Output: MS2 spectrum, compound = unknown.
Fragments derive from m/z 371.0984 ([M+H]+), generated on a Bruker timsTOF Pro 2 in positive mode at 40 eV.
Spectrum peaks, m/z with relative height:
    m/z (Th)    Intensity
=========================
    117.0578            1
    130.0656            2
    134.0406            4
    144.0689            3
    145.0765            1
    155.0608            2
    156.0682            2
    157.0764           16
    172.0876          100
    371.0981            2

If [M+H]+ is correct, the neutral compound is 371.0984 - 1.0073 = 370.0911 Da.
Mass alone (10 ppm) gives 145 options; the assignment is C18H15FN4O2S, error +3.1 ppm, RDBE 13.
Here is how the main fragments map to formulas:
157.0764 C10H9N2+, loss of C8H7FN2O2S
134.0406 C8H5FN+, loss of C10H11N3O2S
Matched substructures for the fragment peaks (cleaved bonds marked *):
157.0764 *Cc1ccccc1-n1ccnc1
134.0406 *Cc1ccc(C#N)cc1F
Formula C18H15FN4O2S - structure N#Cc1ccc(CS(=O)(=O)NCc2ccccc2-n2ccnc2)c(F)c1.
Heads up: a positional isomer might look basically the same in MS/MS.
